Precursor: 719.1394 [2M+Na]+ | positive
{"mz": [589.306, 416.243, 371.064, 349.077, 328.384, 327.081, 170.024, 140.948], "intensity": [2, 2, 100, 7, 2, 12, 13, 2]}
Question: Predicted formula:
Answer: C17H14F2N2O2S
Question: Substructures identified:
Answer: amide; benzene ring; thiazole
Question: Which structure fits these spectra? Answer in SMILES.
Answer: CC(NC(=O)c1ccccc1OC(F)F)c1ccc2ncsc2c1
Question: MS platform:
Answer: Bruker timsTOF Pro 2
Question: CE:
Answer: 60 eV
Question: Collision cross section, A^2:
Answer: 243.6
